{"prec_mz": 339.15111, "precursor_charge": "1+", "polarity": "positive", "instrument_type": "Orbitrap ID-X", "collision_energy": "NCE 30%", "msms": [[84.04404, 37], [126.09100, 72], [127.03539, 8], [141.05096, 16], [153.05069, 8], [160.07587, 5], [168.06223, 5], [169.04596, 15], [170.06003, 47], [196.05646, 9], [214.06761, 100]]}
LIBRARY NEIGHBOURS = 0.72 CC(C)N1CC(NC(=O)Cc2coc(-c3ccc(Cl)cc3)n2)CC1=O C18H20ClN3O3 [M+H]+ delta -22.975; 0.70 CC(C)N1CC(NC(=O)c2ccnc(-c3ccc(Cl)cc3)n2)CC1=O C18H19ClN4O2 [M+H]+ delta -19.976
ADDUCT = [M+H]+
FORMULA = C17H20F2N2O3
PRECURSOR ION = C17H21F2N2O3+
FRAGMENTS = 214.06761 C10H10F2NO2+, 196.05646 C10H8F2NO+, 169.04596 C9H7F2O+, 153.05069 C9H7F2+, 141.05096 C8H7F2+, 127.03539 C7H5F2+, 126.09100 C7H12NO+, 84.04404 C4H6NO+
GROUPS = amide; lactam; benzene ring; aryl fluoride
SMILES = CC(C)N1C(=O)CCC1C(=O)NC1(c2c(F)cccc2F)COC1
NAME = (2S)-N-[3-(2,6-difluorophenyl)oxetan-3-yl]-5-oxo-1-(propan-2-yl)pyrrolidine-2-carboxamide
